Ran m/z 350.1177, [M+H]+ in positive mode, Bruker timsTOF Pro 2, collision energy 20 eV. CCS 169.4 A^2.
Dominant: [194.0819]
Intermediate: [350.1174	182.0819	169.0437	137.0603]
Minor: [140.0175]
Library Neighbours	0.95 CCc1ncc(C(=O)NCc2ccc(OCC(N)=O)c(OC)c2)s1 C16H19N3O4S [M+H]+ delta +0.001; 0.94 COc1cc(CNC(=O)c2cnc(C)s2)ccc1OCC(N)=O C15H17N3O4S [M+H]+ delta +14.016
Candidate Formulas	C19H18F3NS (-2.2 ppm), C16H19N3O4S (+2.3 ppm), C14H16FN7OS (-4.8 ppm); 87 CHNOPSFCl formulas within 10 ppm
Formula	C16H19N3O4S
Fragments	194.0819 C10H12NO3+; 182.0819 C9H12NO3+; 169.0437 C7H9N2OS+; 140.0175 C6H6NOS+; 137.0603 C8H9O2+
Rdbe	9
Smiles	COc1cc(CNC(=O)c2sc(C)nc2C)ccc1OCC(N)=O
